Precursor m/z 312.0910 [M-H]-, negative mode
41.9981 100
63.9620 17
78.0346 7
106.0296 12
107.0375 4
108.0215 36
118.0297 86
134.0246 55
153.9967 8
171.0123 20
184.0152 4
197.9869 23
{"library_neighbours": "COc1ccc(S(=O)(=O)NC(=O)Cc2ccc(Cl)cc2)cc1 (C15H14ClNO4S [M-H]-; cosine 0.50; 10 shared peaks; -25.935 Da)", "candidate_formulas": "C14H19NO5S (-0.4 ppm), C9H18Cl2FN7 (-0.6 ppm), C8H20N5O4PS (+2.9 ppm), C14H17ClFN3O2 (-3.4 ppm); 22 CHNOPSFCl formulas within 5 ppm", "formula": "C14H19NO5S", "smiles": "COc1ccc(S(=O)(=O)NC(=O)C(C)OCC2CC2)cc1", "instrument": "Orbitrap ID-X", "collision_energy": "60% (normalized)"}
